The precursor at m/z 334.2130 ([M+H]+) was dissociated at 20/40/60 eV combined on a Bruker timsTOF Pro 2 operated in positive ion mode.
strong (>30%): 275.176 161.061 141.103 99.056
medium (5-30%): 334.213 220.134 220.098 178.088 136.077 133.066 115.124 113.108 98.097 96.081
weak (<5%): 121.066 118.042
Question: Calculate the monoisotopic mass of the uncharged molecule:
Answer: 333.2052
Question: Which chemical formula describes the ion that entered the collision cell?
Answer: C18H28N3O3+
Question: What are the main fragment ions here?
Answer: 275.176 C16H23N2O2+; 161.061 C10H9O2+; 99.056 C4H7N2O+
Question: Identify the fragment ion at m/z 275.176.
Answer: C16H23N2O2+
Question: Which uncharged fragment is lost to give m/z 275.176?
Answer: C2H5NO
Question: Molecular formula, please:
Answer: C18H27N3O3
Question: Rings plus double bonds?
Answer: 7
Question: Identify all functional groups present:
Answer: amide; methoxy; primary amine; benzene ring; piperidine
Question: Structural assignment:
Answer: COc1ccc(C(CC(=O)N2CCC(N)CC2C)NC(C)=O)cc1
Question: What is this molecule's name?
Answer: N-[3-(4-amino-2-methylpiperidin-1-yl)-1-(4-methoxyphenyl)-3-oxopropyl]acetamide
